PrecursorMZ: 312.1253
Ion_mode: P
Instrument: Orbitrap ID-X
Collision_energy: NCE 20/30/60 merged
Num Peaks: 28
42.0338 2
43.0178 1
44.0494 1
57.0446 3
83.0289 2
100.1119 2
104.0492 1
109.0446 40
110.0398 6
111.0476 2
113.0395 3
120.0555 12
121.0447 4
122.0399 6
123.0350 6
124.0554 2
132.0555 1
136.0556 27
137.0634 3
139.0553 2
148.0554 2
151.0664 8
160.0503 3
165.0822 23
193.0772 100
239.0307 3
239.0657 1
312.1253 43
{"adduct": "[M+H]+", "formula": "C16H14FN5O", "smiles": "CC(=NNC(=O)Cn1nc2ccccc2n1)c1ccc(F)cc1"}
